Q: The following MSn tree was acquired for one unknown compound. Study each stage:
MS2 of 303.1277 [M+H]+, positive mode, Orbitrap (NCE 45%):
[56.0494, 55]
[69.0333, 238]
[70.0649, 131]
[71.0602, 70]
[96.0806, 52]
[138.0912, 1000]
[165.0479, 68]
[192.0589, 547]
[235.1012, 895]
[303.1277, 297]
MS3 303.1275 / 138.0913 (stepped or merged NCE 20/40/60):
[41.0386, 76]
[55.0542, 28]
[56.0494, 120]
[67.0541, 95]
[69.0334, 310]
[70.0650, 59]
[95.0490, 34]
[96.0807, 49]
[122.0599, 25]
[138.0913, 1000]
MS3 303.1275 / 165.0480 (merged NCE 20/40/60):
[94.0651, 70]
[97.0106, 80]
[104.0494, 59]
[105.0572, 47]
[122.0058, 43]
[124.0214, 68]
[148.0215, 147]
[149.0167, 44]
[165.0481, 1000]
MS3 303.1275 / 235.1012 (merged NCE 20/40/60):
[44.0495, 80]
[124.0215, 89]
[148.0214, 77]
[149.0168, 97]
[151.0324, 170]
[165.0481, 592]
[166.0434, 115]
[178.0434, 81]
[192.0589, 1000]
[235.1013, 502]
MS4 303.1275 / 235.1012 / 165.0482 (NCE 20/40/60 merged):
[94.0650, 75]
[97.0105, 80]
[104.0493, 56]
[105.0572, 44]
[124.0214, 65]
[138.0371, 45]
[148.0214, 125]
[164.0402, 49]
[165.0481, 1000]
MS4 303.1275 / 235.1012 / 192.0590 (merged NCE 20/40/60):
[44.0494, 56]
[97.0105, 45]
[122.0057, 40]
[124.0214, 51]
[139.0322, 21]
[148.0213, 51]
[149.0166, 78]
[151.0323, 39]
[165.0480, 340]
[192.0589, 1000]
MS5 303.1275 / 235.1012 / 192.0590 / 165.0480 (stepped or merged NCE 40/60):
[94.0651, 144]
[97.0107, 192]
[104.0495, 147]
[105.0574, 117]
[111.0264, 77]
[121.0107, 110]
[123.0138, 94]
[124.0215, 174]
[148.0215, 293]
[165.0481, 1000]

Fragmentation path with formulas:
C15H19N4OS+, minus C7H7N3S gives C8H12NO+
C15H19N4OS+, minus C4H4O gives C11H15N4S+, minus C2H5N gives C9H10N3S+, minus CHN gives C8H9N2S+
- Give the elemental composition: C15H18N4OS
- Give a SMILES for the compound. Cc1csc2c(N3CCN(C(=O)C4CC4)CC3)ncnc12
